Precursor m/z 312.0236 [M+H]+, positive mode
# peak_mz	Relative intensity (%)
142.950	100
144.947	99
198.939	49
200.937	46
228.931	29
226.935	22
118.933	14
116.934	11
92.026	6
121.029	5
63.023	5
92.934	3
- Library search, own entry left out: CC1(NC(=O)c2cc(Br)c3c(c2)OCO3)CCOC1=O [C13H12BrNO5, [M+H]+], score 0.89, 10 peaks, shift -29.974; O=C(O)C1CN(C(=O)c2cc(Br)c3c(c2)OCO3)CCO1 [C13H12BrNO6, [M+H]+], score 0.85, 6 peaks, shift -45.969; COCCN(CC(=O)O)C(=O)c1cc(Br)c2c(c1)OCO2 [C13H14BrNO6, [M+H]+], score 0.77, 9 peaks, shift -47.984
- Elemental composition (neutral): C13H14BrNO3
- What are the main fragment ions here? 226.935 C8H4BrO3+, 198.939 C7H4BrO2+, 142.950 C5H4Br+, 121.029 C7H5O2+, 92.026 C6H4O+
- Identify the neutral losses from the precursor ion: C5H11N (piperidine) to 226.935
- What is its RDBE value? 7
- Which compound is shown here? 1-(7-bromo-1,3-dioxaindane-5-carbonyl)piperidine
- Give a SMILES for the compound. c12cc(C(=O)N3CCCCC3)cc(Br)c1OCO2
- Instrument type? Bruker timsTOF Pro 2
- CE: 60 eV
- Collision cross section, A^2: 160.3
